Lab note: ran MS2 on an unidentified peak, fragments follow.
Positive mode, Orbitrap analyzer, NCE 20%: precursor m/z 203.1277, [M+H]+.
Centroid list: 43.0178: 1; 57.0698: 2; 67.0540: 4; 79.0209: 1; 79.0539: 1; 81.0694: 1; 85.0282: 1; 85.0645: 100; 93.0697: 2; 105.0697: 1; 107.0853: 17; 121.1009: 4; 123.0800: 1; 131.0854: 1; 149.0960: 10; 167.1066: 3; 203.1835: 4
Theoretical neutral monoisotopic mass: 202.1205. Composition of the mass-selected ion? C10H19O4+. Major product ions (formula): 149.0960 C10H13O+, 107.0853 C8H11+, 85.0645 C5H9O+. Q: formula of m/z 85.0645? C5H9O+. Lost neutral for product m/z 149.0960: H6O3. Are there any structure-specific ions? 57.0698 = butyl cation. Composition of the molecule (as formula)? C10H18O4. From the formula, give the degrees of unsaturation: 2. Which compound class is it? Fatty Acyls / Fatty alcohols. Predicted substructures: lactone, alcohol. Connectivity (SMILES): CC(O)CCC(O)CC1CCC(=O)O1.
